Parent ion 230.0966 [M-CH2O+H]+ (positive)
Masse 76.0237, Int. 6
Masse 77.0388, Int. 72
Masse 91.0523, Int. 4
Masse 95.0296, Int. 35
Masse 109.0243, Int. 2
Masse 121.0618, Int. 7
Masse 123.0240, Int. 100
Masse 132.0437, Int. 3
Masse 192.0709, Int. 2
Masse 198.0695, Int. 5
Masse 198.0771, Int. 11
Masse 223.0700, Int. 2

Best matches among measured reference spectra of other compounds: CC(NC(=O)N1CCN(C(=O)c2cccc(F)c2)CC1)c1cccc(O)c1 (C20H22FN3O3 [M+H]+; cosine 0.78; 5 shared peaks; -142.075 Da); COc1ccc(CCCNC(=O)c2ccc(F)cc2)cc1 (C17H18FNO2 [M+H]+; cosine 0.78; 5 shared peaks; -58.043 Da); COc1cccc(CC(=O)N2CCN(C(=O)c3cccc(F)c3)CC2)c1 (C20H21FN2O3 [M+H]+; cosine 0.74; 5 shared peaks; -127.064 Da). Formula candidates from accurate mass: C15H14FNO2 (-3.7 ppm), C8H19FNO5P (+5.4 ppm), C9H20Cl2FN3 (-7.5 ppm), C12H18ClNO3 (+9.1 ppm); 22 CHNOPSFCl formulas within 10 ppm. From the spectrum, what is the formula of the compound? C15H14FNO2. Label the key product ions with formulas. 198.0695 C13H9FN+; 123.0240 C7H4FO+; 95.0296 C6H4F+; 91.0523 C7H7+; 77.0388 C6H5+. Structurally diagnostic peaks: 91.0523 = benzyl/tropylium; 77.0388 = phenyl. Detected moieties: amide, methoxy, benzene ring, aryl fluoride. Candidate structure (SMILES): COCc1ccc(NC(=O)c2ccccc2F)cc1. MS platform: Bruker timsTOF Pro 2. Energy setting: 40 eV.
